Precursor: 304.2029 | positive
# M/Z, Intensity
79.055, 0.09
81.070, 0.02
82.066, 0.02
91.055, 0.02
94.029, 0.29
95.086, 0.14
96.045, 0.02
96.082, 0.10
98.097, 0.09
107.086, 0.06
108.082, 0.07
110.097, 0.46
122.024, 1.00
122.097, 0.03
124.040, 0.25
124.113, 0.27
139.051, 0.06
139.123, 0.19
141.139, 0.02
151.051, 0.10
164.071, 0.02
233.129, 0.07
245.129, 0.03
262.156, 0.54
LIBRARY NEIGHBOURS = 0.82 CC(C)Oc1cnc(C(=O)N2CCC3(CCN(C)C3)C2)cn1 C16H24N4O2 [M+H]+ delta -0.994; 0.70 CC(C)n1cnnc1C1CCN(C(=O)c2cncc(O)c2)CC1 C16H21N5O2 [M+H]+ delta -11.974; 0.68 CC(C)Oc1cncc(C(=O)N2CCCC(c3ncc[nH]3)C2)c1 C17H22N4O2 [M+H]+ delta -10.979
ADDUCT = [M+H]+
NEUTRAL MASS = 303.1947
FORMULA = C17H25N3O2
SMILES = CC(C)Oc1cncc(C(=O)N2CCC3(CCCNC3)C2)c1
INSTRUMENT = Bruker timsTOF Pro 2
COLLISION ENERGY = 40 eV
